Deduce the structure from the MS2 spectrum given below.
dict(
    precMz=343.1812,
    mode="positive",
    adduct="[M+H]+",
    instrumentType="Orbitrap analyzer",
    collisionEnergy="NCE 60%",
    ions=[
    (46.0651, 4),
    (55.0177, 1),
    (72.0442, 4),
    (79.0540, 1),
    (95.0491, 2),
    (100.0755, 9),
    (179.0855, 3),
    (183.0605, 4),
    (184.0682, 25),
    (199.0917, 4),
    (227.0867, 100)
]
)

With [M+H]+ as the ion type, we get M = 343.1812 - 1.0073 = 342.1739.
Taking C20H23FN2O2 from the 23 candidates at 5 ppm (-1.3 ppm error, RDBE 10).
Peak-by-peak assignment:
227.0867 C15H12FO+, loss of C5H12N2O
199.0917 C14H12F+, loss of C6H12N2O2
184.0682 C13H9F+, loss of C7H15N2O2
183.0605 C13H8F+, loss of C7H16N2O2
179.0855 C14H11+, loss of C6H13FN2O2
100.0755 C5H10NO+, loss of C15H14FNO
72.0442 C3H6NO+, loss of C17H18FNO
46.0651 C2H8N+, loss of C18H16FNO2
Cleaved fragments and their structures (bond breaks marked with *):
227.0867 *C(=O)c1ccc(-c2ccc(C)c(C)c2)cc1F
199.0917 *c1ccc(-c2ccc(C)c(C)c2)cc1F
179.0855 *c1ccc(-c2ccc(C)c(C)c2)cc1*
100.0755 *CCC(=O)N(C)C
Formula C20H23FN2O2 - structure c1cc(-c2ccc(C)c(C)c2)cc(F)c1C(=O)NCCC(=O)N(C)C.
